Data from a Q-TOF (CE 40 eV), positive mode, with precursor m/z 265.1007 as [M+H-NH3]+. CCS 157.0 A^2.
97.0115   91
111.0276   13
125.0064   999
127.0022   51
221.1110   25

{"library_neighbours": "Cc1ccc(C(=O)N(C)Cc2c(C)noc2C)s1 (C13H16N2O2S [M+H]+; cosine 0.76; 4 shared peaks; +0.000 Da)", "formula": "C13H19N3O2S", "precursor_ion": "C13H17N2O2S+", "fragments": "125.0064 C6H5OS+, 97.0115 C5H5S+", "rdbe": "6", "smiles": "Cc1ccc(C(=O)N2CCCCC2CNC(N)=O)s1"}
